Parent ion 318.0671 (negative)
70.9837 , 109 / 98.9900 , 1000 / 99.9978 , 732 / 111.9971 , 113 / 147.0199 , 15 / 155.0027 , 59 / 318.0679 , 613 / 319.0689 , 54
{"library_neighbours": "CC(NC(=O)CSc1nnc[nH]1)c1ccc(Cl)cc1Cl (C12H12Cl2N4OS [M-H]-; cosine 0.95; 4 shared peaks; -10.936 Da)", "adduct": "[M-H]-", "formula": "C13H13N5O3S", "precursor_ion": "C13H12N5O3S-", "smiles": "COc1ccc(-c2noc(CSc3nnc[nH]3)n2)cc1OC", "instrument": "Bruker timsTOF Pro 2", "collision_energy": "20/40/60 eV combined", "ccs": "175.0"}
